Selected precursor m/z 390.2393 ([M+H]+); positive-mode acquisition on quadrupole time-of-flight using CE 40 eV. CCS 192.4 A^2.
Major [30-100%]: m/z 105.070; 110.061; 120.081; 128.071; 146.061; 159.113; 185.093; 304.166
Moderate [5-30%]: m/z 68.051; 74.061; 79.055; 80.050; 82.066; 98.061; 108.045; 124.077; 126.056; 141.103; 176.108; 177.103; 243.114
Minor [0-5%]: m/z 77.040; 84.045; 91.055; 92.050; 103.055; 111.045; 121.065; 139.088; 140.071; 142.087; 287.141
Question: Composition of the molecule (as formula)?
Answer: C21H31N3O4
Question: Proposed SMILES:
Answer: CNC(=O)CC1CN(C(=O)NCc2cccc(COC3CCCC3)c2)CC1O
